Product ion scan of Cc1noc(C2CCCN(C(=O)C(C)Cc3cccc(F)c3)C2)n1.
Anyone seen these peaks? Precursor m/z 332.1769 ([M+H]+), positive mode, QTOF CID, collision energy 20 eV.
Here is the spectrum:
strong (>30%): 137.0767 [C9H10F+] 168.1136 [C8H14N3O+] 332.1776 [C18H23FN3O2+]
medium (5-30%): 109.0453 [C7H6F+]
weak (<5%): 139.0872 165.0718 [C10H10FO+]
